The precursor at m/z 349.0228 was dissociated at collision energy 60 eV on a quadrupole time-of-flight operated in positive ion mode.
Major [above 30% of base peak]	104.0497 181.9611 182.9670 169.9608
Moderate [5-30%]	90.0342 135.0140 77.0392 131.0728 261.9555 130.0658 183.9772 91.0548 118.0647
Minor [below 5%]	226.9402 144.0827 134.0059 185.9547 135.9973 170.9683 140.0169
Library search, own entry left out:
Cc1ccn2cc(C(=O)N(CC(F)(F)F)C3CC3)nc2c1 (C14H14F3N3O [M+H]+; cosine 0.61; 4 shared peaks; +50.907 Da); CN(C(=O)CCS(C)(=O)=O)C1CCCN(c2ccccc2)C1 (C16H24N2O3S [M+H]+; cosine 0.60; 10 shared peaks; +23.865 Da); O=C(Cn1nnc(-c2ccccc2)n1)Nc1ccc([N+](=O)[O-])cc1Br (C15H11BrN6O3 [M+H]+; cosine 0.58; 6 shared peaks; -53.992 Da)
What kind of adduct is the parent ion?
[M+H]+
Neutral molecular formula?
C12H17BrN2O3S
Which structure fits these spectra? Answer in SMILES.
CC(C)(CNc1c(Br)cccc1S(C)(=O)=O)C(N)=O
What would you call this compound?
3-[(2-bromo-6-methanesulfonylphenyl)amino]-2,2-dimethylpropanamide
